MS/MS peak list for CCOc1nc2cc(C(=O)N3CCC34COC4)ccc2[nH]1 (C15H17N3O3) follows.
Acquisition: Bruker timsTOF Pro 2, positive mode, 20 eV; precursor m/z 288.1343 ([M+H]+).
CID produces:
strong (>30%): 260.103 [C13H14N3O3+] 288.135 [C15H18N3O3+]
medium (5-30%): 161.035 [C8H5N2O2+] 189.066 [C10H9N2O2+] 202.062 [C10H8N3O2+] 230.093 [C12H12N3O2+] 232.072 [C11H10N3O3+]
Ion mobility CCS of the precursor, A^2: 168.7
